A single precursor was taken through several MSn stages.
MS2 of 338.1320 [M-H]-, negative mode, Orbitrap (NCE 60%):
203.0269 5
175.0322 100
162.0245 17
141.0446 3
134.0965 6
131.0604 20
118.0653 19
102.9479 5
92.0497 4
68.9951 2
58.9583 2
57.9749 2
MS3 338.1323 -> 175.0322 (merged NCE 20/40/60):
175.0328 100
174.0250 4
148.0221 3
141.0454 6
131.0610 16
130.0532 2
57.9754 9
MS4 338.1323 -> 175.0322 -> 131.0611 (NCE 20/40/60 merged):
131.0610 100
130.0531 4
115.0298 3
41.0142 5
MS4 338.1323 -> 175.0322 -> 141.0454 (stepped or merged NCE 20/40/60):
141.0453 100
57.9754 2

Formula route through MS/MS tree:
C19H20N3OS- -(C10H13NO)-> C9H7N2S- -(CS)-> C8H7N2-
C19H20N3OS- -(C10H13NO)-> C9H7N2S- -(H2S)-> C9H5N2-
Formula	C19H21N3OS
Smiles	Cc1cccc2[nH]c(SCC(=O)N(c3ccccc3)C(C)C)nc12
